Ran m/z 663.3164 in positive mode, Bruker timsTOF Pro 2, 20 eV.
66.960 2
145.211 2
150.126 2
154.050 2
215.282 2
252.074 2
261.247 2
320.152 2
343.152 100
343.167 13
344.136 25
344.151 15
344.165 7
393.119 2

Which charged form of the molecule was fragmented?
[2M+Na]+
Monoisotopic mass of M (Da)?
320.1637
What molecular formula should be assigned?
C19H20N4O
Assigned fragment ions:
343.152 C19H20N4NaO+
Best-matching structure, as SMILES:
C(NCc1cccc(C#N)c1)C1CC(=O)N(C)C1c1ccncc1
